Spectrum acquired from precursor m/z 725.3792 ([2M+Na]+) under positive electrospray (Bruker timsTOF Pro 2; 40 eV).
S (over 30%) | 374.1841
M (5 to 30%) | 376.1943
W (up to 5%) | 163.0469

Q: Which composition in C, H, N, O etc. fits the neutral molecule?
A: C21H25N3O2
Q: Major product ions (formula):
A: 374.1841 C21H25N3NaO2+
